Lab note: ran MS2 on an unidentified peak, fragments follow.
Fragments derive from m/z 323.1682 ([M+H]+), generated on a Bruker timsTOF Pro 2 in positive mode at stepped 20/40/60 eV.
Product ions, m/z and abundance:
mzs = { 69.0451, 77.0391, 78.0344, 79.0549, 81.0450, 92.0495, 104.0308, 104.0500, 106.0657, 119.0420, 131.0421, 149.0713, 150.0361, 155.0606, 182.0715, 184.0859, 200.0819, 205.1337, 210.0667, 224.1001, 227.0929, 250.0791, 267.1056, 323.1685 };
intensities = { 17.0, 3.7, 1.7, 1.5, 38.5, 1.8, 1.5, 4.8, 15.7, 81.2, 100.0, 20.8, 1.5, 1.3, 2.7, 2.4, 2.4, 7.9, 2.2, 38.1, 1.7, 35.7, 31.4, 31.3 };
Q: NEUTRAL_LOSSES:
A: C4H8 (butene) to 267.1056
Q: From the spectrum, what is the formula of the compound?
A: C16H20F2N4O
Q: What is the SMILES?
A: CC(C)(C)NC(=O)c1ccc(NCc2nccn2C(F)F)cc1
